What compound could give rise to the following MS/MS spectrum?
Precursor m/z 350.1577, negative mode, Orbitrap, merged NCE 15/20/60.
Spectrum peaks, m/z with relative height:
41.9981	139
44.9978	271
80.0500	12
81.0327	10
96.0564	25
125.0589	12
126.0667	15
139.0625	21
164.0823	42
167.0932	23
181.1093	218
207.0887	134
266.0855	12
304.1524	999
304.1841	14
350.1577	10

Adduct [M+HCOO]- -> M = 350.1577 - 44.9982 = 305.1595 Da
The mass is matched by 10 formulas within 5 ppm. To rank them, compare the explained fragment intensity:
C13H19N7O2 -1.7 ppm, 99%
C13H27N3OS2 -0.2 ppm, 97%
C15H22F3NO2 -2.5 ppm, 78%
C12H23N3O6 +2.7 ppm, 77%
C8H22F3N7S -4.8 ppm, 74%
Assigned: C13H19N7O2; ppm error -1.7; rings + double bonds 8.
Fragment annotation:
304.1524 C13H18N7O2-, loss of formic acid from the adduct (CH2O2)
207.0887 C9H11N4O2-, loss of C5H9N3O2
181.1093 C8H13N4O-, loss of C6H7N3O3
164.0823 C8H10N3O-, loss of C6H10N4O3
41.9981 CNO-, loss of C13H20N6O3; cyanate
Explained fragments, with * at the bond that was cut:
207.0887 *C(=O)NC1CCc2nc(COC)nn2C1
181.1093 *NC1CCc2nc(COC)nn2C1
164.0823 *C1CCc2nc(COC)nn2C1
Answer: C13H19N7O2, COCc1nc2n(n1)CC(NC(=O)Nc1cnn(C)c1)CC2
